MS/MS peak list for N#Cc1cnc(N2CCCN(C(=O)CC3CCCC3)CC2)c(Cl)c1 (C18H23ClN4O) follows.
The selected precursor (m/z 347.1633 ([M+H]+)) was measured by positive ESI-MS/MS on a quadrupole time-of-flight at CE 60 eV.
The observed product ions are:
mz,intensity,formula
83.0855,19,C6H11+
103.0292,5,C6H3N2+
136.9902,8,C6H2ClN2+
138.0349,7,
153.0219,5,C7H6ClN2+
166.0170,100,C7H5ClN3+
180.0329,40,C8H7ClN3+
194.0487,13,C9H9ClN3+
CCS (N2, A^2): 180.7
